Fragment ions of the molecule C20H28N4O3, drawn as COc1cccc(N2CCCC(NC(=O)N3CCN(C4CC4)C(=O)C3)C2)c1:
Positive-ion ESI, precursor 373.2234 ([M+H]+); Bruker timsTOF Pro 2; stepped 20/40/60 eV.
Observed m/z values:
| m/z | rel. int. | ion |
|---|---|---|
| 107.0497 | 5 | C7H7O+ |
| 134.0606 | 12 | C8H8NO+ |
| 136.0761 | 4 | C8H10NO+ |
| 139.0871 | 8 | C7H11N2O+ |
| 146.0969 | 4 | C10H12N+ |
| 147.1045 | 6 | C10H13N+ |
| 148.0761 | 3 | C9H10NO+ |
| 160.0765 | 6 | C10H10NO+ |
| 162.0919 | 19 | C10H12NO+ |
| 174.0918 | 2 | C11H12NO+ |
| 175.1000 | 13 | C9H11N4+ |
| 188.1079 | 11 | C12H14NO+ |
| 190.1236 | 100 | C12H16NO+ |
| 233.1295 | 96 | C13H17N2O2+ |
| 250.1556 | 5 | C13H20N3O2+ |
| 373.2250 | 85 | C20H29N4O3+ |
